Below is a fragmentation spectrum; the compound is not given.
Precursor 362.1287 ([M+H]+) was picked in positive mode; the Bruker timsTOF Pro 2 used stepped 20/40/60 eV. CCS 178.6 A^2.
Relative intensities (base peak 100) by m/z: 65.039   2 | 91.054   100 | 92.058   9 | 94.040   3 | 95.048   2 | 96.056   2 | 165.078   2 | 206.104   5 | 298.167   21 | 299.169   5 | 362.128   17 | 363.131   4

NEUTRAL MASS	361.1209
PRECURSOR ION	C16H20N5O3S+
FRAGMENTS	206.104 C9H12N5O+, 91.054 C7H7+
DIAGNOSTIC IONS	91.054 = benzyl/tropylium
FORMULA	C16H19N5O3S
RDBE	10
GROUPS	amide; sulfonamide; benzene ring; piperazine
SMILES	Nc1nccnc1C(=O)N1CCN(S(=O)(=O)Cc2ccccc2)CC1
